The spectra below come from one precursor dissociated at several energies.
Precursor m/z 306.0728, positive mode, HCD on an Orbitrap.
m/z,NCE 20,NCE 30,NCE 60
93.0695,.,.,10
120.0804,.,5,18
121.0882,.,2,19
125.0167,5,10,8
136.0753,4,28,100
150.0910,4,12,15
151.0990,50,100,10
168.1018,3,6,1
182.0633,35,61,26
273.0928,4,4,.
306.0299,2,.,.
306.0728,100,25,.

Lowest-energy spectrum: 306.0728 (C14H16N3OS2+) on top. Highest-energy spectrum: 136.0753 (C8H10NO+) on top.
{"adduct": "[M+H]+", "fragments": "182.0633 C9H12NOS+; 151.0990 C9H13NO+; 150.0910 C9H12NO+; 136.0753 C8H10NO+; 125.0167 C5H5N2S+; 121.0882 C8H11N+; 120.0804 C8H10N+", "formula": "C14H15N3OS2", "smiles": "COc1c(C)cnc(CSc2nc3sccc3[nH]2)c1C"}
